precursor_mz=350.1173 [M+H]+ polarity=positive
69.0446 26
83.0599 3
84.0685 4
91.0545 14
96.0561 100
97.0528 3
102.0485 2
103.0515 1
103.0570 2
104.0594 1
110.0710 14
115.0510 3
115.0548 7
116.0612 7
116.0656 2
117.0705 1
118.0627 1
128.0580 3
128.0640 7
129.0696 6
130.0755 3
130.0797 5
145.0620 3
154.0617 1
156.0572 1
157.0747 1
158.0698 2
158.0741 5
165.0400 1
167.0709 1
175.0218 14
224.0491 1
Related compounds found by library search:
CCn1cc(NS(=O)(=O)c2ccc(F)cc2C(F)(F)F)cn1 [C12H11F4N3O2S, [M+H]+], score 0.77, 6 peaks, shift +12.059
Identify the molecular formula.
C16H19N3O4S
Molecular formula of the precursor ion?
C16H20N3O4S+
How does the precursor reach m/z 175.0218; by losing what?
C6H13N3O3
Which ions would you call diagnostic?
91.0545 = benzyl/tropylium
What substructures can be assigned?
carboxylic acid; sulfonamide; benzene ring; pyrazole
Library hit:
4-[(1-ethyl-1H-pyrazol-4-yl)sulfamoyl]-5,6,7,8-tetrahydronaphthalene-2-carboxylic acid
What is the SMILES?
CCn1cc(NS(=O)(=O)c2cc(C(=O)O)cc3c2CCCC3)cn1
MS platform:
Bruker timsTOF Pro 2
Collision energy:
60 eV
CCS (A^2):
182.9
